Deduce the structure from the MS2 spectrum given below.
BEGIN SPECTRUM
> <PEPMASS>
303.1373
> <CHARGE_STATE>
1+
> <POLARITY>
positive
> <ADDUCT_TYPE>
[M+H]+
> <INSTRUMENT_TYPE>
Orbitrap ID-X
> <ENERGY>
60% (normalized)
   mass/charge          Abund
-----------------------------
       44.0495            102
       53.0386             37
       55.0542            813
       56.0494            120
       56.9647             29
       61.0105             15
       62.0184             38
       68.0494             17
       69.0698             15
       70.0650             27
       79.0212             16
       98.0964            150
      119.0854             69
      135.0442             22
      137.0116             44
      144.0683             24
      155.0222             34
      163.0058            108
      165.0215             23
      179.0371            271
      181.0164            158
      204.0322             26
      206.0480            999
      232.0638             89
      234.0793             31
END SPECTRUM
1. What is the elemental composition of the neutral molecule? C16H19ClN4
2. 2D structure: Clc1ccc2nc(N3CCN(C4CCC4)CC3)cnc2c1
